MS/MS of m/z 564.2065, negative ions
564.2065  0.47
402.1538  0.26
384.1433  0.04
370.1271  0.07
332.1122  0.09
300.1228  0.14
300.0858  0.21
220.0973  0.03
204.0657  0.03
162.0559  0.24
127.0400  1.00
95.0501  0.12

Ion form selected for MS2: [M-H]-
Which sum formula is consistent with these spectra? C27H35NO12
Interpreted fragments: 402.1538 C21H24NO7-; 162.0559 C9H8NO2-; 127.0400 C6H7O3-
Any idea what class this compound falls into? Terpene glycosides
Biosynthetic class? Alkaloids > Tyrosine alkaloids > Terpenoid tetrahydroisoquinoline alkaloids
Deduced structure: O1C=C(C(=O)OC)C(CC2c3cc(O)c(O)cc3CCN2C(C)=O)C(C=C)C1OC1OC(CO)C(O)C(O)C1O
Compound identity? Ipecoside
Occurrence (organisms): Carapichea ipecacuanha, Psychotria borucana
Which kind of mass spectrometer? Orbitrap ID-X
Which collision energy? 20% (normalized)
